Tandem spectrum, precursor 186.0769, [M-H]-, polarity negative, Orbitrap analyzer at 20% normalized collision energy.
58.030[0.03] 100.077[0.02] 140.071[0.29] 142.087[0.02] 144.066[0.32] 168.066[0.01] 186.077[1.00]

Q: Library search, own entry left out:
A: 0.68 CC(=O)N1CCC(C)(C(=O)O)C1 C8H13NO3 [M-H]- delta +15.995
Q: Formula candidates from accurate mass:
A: C8H13NO4 (-1.5 ppm)
Q: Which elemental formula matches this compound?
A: C8H13NO4
Q: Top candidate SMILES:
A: CC(=O)N1CCCC(O)(C(=O)O)C1
